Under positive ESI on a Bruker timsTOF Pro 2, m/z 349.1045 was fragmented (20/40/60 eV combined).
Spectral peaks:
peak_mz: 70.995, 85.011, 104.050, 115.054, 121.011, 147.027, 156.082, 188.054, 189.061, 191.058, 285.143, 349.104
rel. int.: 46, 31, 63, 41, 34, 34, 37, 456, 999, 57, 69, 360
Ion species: [M+H]+
What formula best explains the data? C17H20N2O2S2
Proposed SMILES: Cc1nc(-c2ccccc2)sc1CS(=O)(=O)CCC(C)(C)C#N
